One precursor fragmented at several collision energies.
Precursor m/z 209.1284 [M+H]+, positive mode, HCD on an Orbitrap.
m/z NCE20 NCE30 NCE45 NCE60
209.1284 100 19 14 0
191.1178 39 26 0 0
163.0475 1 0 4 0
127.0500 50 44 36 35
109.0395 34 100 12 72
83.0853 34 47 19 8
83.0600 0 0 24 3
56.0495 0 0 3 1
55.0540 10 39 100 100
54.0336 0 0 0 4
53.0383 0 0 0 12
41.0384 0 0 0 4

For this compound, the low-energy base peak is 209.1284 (C11H17N2O2+) and the high-energy base peak is 55.0540 (C4H7+).
Question: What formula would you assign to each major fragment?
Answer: 191.1178 C11H15N2O+; 127.0500 C5H7N2O2+; 109.0395 C5H5N2O+; 83.0853 C6H11+; 83.0600 C4H7N2+; 55.0540 C4H7+; 53.0383 C4H5+
Question: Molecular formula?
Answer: C11H16N2O2
Question: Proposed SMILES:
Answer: Cc1cc(C(=O)O)nn1C1CCCCC1
